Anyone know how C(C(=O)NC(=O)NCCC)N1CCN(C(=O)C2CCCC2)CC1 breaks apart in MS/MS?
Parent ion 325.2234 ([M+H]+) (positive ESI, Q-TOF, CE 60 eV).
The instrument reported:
dominant (over 30%): [69.070,99.092]
intermediate (5 to 30%): [70.066,84.069,170.093]
minor (up to 5%): [99.056,101.035,127.050]
